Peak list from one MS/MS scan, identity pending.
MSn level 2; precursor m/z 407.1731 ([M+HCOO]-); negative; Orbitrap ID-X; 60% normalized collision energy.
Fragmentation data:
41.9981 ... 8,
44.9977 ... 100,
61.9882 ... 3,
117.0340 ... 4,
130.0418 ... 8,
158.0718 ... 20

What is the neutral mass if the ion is [M+HCOO]-? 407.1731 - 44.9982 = 362.1749 Da.
Got 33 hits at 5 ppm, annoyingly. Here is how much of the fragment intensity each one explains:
C12H24FN8O2P +1.4 ppm, 100%
C18H23FN4O3 -1.4 ppm, 100%
C21H22N4O2 +1.7 ppm, 100%
C11H20F2N10O2 +2.8 ppm, 100%
C13H26N6O4S +3.5 ppm, 100%
Parsimony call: C21H22N4O2 (+1.7 ppm, RDBE 13) beats C18H23FN4O3, which covers the fragments equally but needs more heteroatom kinds.
Assigned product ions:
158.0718 C9H8N3-, loss of C13H15NO4
117.0340 C8H5O-, loss of C14H18N4O3
41.9981 CNO-, loss of C21H23N3O3; cyanate
Portions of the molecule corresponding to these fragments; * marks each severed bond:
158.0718 *c1cn(C)nc1-c1cccnc1
Record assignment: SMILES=Cn1cc(C(=O)NCC2(C(O)c3ccccc3)CC2)c(-c2cccnc2)n1; formula=C21H22N4O2
